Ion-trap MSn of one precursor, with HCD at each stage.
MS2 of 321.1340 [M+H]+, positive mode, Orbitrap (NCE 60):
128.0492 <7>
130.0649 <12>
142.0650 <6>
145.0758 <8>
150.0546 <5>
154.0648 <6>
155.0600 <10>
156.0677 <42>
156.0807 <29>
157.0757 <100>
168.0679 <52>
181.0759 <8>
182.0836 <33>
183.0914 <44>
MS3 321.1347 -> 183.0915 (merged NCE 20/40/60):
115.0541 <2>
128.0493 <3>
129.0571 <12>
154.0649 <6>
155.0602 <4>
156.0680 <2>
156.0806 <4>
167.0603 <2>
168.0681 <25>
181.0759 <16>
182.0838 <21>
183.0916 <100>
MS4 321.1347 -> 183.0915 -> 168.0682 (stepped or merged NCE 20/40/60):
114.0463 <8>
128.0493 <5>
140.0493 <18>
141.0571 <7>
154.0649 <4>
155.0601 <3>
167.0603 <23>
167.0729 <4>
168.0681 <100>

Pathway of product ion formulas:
C18H17N4O2+ -(C6H6N2O2)-> C12H11N2+ -(CH3)-> C11H8N2+
Formula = C18H16N4O2
Smiles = c1c(OC2CN(c3ccnc4ccccc34)C2)ccnc1C(N)=O
